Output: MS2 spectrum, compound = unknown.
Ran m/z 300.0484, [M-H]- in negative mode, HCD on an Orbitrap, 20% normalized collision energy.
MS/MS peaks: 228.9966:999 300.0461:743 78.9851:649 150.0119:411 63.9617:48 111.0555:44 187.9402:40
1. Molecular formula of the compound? C11H15N3O3S2
2. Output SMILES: Cc1sc(-c2nnc(C(C)C)o2)cc1NS(C)(=O)=O
3. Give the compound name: N-{2-METHYL-5-[5-(PROPAN-2-YL)-1,3,4-OXADIAZOL-2-YL]THIOPHEN-3-YL}METHANESULFONAMIDE
